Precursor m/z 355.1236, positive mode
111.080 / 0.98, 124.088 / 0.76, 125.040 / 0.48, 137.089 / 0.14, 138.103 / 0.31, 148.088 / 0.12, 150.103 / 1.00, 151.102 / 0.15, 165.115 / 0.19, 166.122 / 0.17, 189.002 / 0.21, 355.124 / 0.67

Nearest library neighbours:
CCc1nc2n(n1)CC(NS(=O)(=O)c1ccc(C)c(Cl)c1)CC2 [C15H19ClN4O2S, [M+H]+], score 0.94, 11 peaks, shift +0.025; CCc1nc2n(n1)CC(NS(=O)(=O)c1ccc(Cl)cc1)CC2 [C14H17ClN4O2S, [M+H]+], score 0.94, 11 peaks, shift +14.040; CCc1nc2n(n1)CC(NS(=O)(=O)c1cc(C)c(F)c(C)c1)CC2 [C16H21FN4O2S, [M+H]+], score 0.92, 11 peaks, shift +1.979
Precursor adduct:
[M+H]+
Formula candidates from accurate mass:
C15H19FN4O3S (+0.4 ppm), C18H24ClO3P (+3.3 ppm), C11H19FN4O8 (-6.7 ppm), C17H22O6S (+7.4 ppm), C17H17F3N2O3 (-7.9 ppm); 94 CHNOPSFCl formulas within 10 ppm
Formula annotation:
C15H19FN4O3S
Precursor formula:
C15H20FN4O3S+
Which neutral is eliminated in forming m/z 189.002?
C8H14N4
Report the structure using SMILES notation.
O=S(=O)(NC1CCc2nc(CC)nn2C1)c1ccc(F)c(OC)c1
Instrument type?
Bruker timsTOF Pro 2
Energy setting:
40 eV
CCS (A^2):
182.3
